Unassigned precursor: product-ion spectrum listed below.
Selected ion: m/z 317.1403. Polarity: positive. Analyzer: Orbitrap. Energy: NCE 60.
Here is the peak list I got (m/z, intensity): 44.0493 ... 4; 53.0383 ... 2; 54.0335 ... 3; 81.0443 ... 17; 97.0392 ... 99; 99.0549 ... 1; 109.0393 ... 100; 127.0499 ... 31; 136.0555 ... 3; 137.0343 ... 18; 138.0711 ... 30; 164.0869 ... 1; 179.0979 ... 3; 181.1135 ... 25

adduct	[M+H]+
precursor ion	C16H18FN4O2+
formula	C16H17FN4O2
rdbe	10
smiles	c1(N2CCN(C(=O)Cn3ncccc3=O)CC2)ccc(F)cc1
